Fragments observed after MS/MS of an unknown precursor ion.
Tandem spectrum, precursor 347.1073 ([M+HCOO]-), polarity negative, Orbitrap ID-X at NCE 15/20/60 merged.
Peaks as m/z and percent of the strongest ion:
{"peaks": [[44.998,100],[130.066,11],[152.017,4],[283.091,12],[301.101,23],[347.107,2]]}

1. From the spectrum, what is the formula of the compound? C16H18N2O2S
2. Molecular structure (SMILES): Cc1ccc(CNC(=O)NC2c3ccccc3CC2O)s1
3. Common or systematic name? 1-[(1R,2S)-2-hydroxy-2,3-dihydro-1H-inden-1-yl]-3-[(5-methylthiophen-2-yl)methyl]urea
